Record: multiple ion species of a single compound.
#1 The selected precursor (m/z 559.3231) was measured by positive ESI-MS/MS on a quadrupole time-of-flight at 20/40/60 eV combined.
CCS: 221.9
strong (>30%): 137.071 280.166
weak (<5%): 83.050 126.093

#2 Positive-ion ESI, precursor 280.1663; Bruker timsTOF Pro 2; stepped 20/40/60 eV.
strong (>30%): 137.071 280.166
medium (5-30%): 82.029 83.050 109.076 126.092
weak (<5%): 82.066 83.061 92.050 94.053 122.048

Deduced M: 279.1579 from 559.3231 as [2M+H]+, 279.1590 from 280.1663 as [M+H]+.
Q: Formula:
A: C14H21N3O3
Q: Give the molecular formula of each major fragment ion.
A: from the [M+H]+ precursor, 137.071 C7H9N2O+; 126.092 C7H12NO+; 109.076 C6H9N2+; 83.050 C5H7O+; 82.029 C4H4NO+
Q: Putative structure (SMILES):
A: CCc1nn(C)cc1C(=O)N1CCOC2(CCOC2)C1
Q: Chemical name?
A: 9-(3-ethyl-1-methyl-1H-pyrazole-4-carbonyl)-2,6-dioxa-9-azaspiro[4.5]decane
